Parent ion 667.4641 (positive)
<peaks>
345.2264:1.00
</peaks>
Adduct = [2M+Na]+
Formula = C17H30N4O2
Instrument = Bruker timsTOF Pro 2
Collision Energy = 40 eV
Ccs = 248.3
